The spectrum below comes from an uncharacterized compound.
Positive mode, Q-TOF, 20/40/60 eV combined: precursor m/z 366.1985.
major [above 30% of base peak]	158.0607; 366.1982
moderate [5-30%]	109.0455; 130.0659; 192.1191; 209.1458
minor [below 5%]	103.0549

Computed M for [M+H]+: 366.1985 - 1.0073 = 365.1912
42 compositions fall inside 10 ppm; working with C22H24FN3O (+2.4 ppm; RDBE 12).
Given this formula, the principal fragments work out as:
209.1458 C12H18FN2+, loss of C10H7NO
192.1191 C12H15FN+, loss of C10H10N2O
158.0607 C10H8NO+, loss of C12H17FN2
109.0455 C7H6F+, loss of C15H19N3O; fluorobenzyl
Fragment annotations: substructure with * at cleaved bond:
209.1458 *NC1CCN(Cc2ccccc2F)CC1
192.1191 *C1CCN(Cc2ccccc2F)CC1
158.0607 *C(=O)c1c(C)[nH]c2ccccc12
109.0455 *Cc1ccccc1F
What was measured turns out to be Cc1[nH]c2ccccc2c1C(=O)NC1CCN(Cc2ccccc2F)CC1, i.e. C22H24FN3O.
